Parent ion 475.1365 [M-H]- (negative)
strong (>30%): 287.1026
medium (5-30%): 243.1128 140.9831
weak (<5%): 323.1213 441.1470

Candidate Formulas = C23H28N2O5S2 (-0.4 ppm), C19H16F4N10O (-1.5 ppm), C26H27F3OS2 (-3.7 ppm); 184 CHNOPSFCl formulas within 5 ppm
Formula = C23H28N2O5S2
Precursor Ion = C23H27N2O5S2-
Fragments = 287.1026 C15H15N2O4-, 243.1128 C14H15N2O2-
Smiles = C(Cc1ccccc1)C(NC1CSC(c2cccs2)CN(CC(=O)O)C1=O)C(=O)OCC
Name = Temocapril
Instrument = Orbitrap ID-X
Collision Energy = NCE 15
